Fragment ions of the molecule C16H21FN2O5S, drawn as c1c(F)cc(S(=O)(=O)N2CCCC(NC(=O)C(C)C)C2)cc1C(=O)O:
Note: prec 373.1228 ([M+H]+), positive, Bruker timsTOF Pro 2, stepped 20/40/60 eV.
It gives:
**+++ [> 30 %]** 286.0548; 303.0814; 373.1235
**++ [5–30 %]** 83.0293; 139.0193; 202.9812; 232.0080; 305.0796; 355.1122
Collision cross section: 186.3
